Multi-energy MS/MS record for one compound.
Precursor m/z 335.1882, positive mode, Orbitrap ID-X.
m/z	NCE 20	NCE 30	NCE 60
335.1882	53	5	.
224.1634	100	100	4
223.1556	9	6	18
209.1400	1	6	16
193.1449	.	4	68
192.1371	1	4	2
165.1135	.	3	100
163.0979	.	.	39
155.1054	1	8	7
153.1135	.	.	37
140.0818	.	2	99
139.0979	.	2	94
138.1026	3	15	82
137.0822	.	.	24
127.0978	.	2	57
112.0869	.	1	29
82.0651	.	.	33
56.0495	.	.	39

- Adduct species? [M+H]+
- What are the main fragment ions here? 223.1556 C11H19N4O+; 209.1400 C10H17N4O+; 193.1449 C10H17N4+; 165.1135 C8H13N4+; 163.0979 C8H11N4+; 153.1135 C7H13N4+; 139.0979 C6H11N4+; 137.0822 C6H9N4+
- Formula: C17H23FN4O2
- Best-matching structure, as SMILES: COC1CCN(c2nnc(C(C)Oc3ccccc3F)n2C)CC1
